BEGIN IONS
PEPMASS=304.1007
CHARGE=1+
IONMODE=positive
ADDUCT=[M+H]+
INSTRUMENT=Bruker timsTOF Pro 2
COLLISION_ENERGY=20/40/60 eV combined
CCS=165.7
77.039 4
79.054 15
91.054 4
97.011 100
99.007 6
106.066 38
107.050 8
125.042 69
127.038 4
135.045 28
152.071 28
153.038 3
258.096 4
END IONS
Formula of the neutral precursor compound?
C16H17NO3S
Putative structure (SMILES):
CC(Cc1cccs1)C(=O)NC(C(=O)O)c1ccccc1
Library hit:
2-phenyl-2-{2-[(thiophen-2-yl)methyl]propanamido}acetic acid
